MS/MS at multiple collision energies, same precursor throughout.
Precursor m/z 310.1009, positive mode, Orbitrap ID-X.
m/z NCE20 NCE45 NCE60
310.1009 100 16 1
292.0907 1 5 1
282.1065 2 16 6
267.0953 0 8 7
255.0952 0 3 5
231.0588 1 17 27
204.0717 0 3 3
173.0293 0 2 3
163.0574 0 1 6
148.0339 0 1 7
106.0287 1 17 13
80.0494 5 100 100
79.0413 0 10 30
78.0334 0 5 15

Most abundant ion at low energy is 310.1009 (C17H16N3OS+); at high energy it is 80.0494 (C5H6N+).
State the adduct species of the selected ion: [M+H]+. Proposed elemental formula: C17H15N3OS. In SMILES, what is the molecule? Cc1ccc(-c2csc(NC(=O)c3ccncc3)n2)cc1C.
